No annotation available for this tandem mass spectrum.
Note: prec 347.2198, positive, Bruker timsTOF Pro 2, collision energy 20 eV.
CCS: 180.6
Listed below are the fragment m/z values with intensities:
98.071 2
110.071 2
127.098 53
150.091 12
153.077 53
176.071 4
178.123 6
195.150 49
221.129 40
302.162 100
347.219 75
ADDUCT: [M+H]+
PRECURSOR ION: C17H27N6O2+
FRAGMENTS: 302.162 C15H20N5O2+; 221.129 C12H17N2O2+; 195.150 C11H19N2O+; 178.123 C11H16NO+; 176.071 C10H10NO2+; 153.077 C6H9N4O+; 150.091 C9H12NO+; 127.098 C5H11N4+
NEUTRAL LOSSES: C2H7N (dimethylamine or ethylamine) to 302.162
FORMULA: C17H26N6O2
GROUPS: methoxy; tertiary amine; urea; benzene ring
SMILES: CCn1cnnc1CNC(=O)NCC(c1cccc(OC)c1)N(C)C
